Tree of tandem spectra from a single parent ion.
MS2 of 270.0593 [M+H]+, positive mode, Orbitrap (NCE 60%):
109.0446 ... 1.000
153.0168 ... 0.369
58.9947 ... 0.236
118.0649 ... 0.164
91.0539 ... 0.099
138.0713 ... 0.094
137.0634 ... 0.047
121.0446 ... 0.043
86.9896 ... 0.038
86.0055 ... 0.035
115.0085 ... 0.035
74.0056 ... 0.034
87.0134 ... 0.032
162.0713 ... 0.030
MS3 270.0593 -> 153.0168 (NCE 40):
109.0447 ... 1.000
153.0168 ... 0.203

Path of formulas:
C12H13FNO3S+ -(C4H7NO3)-> C8H6FS+
formula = C12H12FNO3S
smiles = O=C(O)C1CSC(Cc2ccc(F)cc2)C(=O)N1
